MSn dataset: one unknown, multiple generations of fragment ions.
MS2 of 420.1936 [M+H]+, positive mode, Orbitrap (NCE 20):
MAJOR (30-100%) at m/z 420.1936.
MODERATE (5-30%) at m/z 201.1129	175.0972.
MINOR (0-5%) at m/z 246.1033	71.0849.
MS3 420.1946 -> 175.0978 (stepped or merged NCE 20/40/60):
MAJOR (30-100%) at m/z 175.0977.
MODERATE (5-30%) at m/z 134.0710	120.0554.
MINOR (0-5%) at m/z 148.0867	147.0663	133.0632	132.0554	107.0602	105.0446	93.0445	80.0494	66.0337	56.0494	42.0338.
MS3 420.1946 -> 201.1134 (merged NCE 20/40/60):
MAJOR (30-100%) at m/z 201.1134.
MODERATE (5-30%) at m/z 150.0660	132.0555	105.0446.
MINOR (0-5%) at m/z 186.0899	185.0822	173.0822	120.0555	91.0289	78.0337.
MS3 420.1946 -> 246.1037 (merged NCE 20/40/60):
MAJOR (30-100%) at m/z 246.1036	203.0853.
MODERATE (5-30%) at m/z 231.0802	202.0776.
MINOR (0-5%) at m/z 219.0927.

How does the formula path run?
C22H23FN7O+ -(C13H12FN3O)-> C9H11N4+
C22H23FN7O+ -(C11H10FN3O)-> C11H13N4+
C22H23FN7O+ -(C9H10N4)-> C13H13FN3O+
formula: C22H22FN7O
smiles: c1(F)c(-c2ccc(OC)cc2)ncnc1N1CCN(c2nccn3nc(C)cc23)CC1
